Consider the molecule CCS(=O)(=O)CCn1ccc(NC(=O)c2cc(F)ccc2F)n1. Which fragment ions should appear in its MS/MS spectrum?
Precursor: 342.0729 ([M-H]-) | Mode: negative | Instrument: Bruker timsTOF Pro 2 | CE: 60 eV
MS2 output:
strong (>30%): 108.0206 93.0149
medium (5-30%): 113.0219
weak (<5%): 202.0409
